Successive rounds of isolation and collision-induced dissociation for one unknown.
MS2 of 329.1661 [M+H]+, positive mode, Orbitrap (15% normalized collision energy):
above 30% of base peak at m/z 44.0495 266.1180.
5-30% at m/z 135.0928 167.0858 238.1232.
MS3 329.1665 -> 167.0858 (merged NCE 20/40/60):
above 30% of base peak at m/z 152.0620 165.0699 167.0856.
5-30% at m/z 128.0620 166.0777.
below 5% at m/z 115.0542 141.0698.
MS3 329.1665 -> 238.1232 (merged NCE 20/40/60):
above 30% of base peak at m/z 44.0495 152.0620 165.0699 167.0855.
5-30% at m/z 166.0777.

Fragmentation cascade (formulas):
C19H22FN2O2+ -(C6H11FN2O2)-> C13H11+
C19H22FN2O2+ -(C3H6FNO)-> C16H16NO+
Molecular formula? C19H21FN2O2
What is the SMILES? CC(NC(=O)C(c1ccccc1)c1ccccc1)C(=O)NCCF
